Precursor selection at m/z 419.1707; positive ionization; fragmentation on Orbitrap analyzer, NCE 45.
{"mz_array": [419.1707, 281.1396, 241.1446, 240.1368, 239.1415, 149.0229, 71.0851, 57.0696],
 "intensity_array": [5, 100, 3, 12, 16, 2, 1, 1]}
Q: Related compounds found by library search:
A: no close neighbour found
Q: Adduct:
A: [M+H]+
Q: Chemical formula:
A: C23H22N4O4
Q: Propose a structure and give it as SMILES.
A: c1(N2CCCC2)ccc(-c2ccc(NC(=O)COc3ccc4c(c3)OCO4)cc2)nn1
